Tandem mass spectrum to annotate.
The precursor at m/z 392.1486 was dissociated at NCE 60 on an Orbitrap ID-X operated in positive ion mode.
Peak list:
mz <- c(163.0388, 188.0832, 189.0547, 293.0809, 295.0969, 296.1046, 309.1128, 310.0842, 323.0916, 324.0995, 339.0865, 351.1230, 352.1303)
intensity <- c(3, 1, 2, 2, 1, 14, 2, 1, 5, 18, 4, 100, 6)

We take [M+H]+, so the intact neutral weighs 392.1486 - 1.0073 = 391.1413 Da.
5 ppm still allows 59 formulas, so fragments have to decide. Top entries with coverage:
C21H23F2NO2S -1.1 ppm, 97%
C12H25F3N5O2PS -1.4 ppm, 97%
C23H21NO5 -1.7 ppm, 97%
C13H25ClF3N5OS -1.8 ppm, 97%
C16H21N7O3S -3.4 ppm, 97%
Coverage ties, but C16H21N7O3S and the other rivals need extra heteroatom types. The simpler C23H21NO5 is right (-1.7 ppm; RDBE 14).
Breaking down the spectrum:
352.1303 C21H20O5+, loss of C2H2N
351.1230 C21H19O5+, loss of C2H3N
324.0995 C19H16O5+, loss of C4H6N
323.0916 C19H15O5+, loss of C4H7N
296.1046 C18H16O4+, loss of C5H6NO
Matched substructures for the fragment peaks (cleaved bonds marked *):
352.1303 *Oc1cc2oc(C)c(-c3ccc4c(c3)OCCCO4)c(=O)c2cc1CC
351.1230 *Oc1cc2oc(C)c(-c3ccc4c(c3)OCCCO4)c(=O)c2cc1CC
324.0995 *Oc1cc2oc(C)c(-c3ccc4c(c3)OCCCO4)c(=O)c2cc1*
323.0916 *Oc1cc2oc(C)c(-c3ccc4c(c3)OCCCO4)c(=O)c2cc1*
The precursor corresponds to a C23H21NO5 species with structure CCc1cc2c(=O)c(-c3ccc4c(c3)OCCCO4)c(C)oc2cc1OCC#N.
